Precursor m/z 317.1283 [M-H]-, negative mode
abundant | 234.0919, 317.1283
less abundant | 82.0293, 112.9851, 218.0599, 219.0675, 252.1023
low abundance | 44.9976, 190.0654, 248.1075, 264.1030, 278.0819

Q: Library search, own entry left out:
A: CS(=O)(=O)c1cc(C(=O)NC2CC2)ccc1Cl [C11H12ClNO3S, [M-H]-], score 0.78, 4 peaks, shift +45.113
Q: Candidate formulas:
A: C12H22N4O4S (-1.9 ppm), C17H22ClF3 (-2.0 ppm), C10H16F2N8O2 (-2.7 ppm), C14H23ClN2O4 (+3.0 ppm), C20H18N2O2 (-3.9 ppm); 21 CHNOPSFCl formulas within 5 ppm
Q: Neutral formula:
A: C20H18N2O2
Q: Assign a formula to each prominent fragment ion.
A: 234.0919 C16H12NO-, 219.0675 C15H9NO-, 218.0599 C15H8NO-, 190.0654 C14H8N-, 82.0293 C4H4NO-
Q: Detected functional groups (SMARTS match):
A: amide, methoxy, benzene ring, pyridine
Q: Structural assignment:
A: COc1cccc(-c2cc(C(=O)NC3CC3)c3ccccc3n2)c1
Q: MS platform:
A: Orbitrap ID-X
Q: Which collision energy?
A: NCE 20/30/60 merged
